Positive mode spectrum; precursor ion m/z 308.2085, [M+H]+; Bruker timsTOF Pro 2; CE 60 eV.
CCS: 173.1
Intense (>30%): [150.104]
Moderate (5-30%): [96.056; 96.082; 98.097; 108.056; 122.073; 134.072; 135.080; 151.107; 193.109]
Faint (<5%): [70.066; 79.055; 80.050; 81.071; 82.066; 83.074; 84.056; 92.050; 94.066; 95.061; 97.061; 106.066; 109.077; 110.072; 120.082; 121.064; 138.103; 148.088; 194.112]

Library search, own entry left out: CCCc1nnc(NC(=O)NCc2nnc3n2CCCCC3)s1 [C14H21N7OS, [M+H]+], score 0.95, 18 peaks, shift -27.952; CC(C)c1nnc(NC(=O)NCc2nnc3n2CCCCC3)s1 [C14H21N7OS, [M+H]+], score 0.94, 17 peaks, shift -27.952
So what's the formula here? C15H25N5O2
Parent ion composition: C15H26N5O2+
Groups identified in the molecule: alcohol; urea; piperidine
Can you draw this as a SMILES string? CC1(O)CCCN(C(=O)NCc2nnc3n2CCCCC3)C1
